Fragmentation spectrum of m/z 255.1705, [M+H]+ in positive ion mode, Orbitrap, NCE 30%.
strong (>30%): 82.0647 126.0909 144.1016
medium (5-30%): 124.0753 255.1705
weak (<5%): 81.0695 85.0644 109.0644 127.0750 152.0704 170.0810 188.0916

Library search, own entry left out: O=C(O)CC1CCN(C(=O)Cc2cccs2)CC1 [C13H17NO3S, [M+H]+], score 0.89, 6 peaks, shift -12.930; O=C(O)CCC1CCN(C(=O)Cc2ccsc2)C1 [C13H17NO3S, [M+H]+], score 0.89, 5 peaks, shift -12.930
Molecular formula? C13H22N2O3
Which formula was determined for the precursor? C13H23N2O3+
For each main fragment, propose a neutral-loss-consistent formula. 144.1016 C7H14NO2+, 126.0909 C7H12NO+, 82.0647 C5H8N+
Present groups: carboxylic acid; urea; pyrrolidine
Enter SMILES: O=C(O)CCC1CCN(C(=O)NC2CCCC2)C1
